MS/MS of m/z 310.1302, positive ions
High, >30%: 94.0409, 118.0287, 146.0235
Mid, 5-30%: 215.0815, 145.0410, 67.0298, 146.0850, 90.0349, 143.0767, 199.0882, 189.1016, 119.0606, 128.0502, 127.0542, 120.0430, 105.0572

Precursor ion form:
[M+H]+
Candidate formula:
C16H15N5O2
Propose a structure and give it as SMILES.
Cc1nc(-c2cccc(NC(=O)c3nccnc3N)c2)oc1C
What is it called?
3-amino-N-[3-(4,5-dimethyl-1,3-oxazol-2-yl)phenyl]pyrazine-2-carboxamide
Instrument:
Bruker timsTOF Pro 2
Energy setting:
60 eV
Collision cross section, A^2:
178.5
